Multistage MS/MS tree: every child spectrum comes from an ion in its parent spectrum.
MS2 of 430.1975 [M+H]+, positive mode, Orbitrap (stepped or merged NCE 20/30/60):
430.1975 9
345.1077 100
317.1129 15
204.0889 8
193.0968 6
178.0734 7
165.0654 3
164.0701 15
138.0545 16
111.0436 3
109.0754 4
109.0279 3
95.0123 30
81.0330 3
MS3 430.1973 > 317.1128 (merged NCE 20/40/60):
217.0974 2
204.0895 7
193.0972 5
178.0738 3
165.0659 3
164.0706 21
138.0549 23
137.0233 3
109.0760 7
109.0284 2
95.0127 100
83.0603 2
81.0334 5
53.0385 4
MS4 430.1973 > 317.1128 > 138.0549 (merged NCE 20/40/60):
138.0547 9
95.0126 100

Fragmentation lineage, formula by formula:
C22H28N3O6+ -(C6H11NO)-> C16H17N2O5+ -(C9H9NO3)-> C7H8NO2+
Question: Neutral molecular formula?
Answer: C22H27N3O6
Question: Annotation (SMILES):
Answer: O=C(COc1coc(CN2CCN(C(=O)c3ccco3)CC2)cc1=O)N1CCCCC1
